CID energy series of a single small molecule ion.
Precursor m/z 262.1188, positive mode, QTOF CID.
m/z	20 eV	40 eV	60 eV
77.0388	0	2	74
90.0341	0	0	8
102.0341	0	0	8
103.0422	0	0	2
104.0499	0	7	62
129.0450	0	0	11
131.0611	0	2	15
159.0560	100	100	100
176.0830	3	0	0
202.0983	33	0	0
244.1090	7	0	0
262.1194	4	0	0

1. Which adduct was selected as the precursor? [M+H]+
2. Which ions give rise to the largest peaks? 202.0983 C11H12N3O+; 159.0560 C9H7N2O+; 131.0611 C8H7N2+; 129.0450 C8H5N2+; 77.0388 C6H5+
3. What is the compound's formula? C13H15N3O3
4. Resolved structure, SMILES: CC(CC(=O)O)NC(=O)c1nn(C)c2ccccc12
